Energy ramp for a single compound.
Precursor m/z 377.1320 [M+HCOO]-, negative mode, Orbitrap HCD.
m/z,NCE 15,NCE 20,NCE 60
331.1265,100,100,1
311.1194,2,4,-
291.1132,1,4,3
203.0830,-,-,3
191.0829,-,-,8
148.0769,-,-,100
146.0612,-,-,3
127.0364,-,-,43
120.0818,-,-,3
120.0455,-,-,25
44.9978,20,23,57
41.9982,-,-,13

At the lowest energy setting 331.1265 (C18H17F2N2O2-) is the base peak; at the highest, 148.0769 (C9H10NO-) is.
Major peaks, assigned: 331.1265 C18H17F2N2O2-, 148.0769 C9H10NO-, 127.0364 C7H5F2-, 120.0455 C7H6NO-, 41.9982 CNO-
So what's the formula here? C18H18F2N2O2
Structure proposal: c1(=O)cc(C(=O)NCCc2cccc(F)c2F)c2c([nH]1)CCCC2
